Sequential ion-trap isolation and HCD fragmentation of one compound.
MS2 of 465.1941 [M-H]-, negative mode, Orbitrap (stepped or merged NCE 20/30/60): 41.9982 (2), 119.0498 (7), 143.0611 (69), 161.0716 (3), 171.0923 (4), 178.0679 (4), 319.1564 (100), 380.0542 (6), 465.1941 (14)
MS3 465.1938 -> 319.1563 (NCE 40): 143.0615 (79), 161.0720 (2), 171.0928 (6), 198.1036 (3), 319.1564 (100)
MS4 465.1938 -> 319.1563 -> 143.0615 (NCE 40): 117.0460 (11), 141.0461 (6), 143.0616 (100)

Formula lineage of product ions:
C28H25N4O3- -(C9H6O2)-> C19H19N4O- -(C10H12N2O)-> C9H7N2-
Question: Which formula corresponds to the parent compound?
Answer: C28H26N4O3
Question: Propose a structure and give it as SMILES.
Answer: O=C(Nc1cccc(C(=O)N2CCC(c3c[nH]c4ncccc34)CC2)c1)C1Cc2ccccc2O1
